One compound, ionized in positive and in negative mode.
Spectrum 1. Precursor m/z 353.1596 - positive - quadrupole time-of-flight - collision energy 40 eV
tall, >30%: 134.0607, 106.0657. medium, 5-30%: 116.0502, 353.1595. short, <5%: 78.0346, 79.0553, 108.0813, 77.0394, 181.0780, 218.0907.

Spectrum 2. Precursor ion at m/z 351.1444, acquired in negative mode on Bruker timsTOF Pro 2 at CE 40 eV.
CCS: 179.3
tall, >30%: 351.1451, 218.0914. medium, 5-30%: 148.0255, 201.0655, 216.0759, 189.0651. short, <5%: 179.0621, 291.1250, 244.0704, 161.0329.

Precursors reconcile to 352.1523 from 353.1596 as [M+H]+, 352.1517 from 351.1444 as [M-H]-.
{"formula": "C17H19F3N4O", "fragments": "from the [M-H]- precursor, 218.0914 C9H11F3N3-, 216.0759 C9H9F3N3-, 201.0655 C9H8F3N2-, 189.0651 C8H8F3N2-, 148.0255 C5H3F3N2-", "smiles": "CCc1cnccc1C(=O)N1CCCC(c2ncc(C(F)(F)F)[nH]2)C1"}
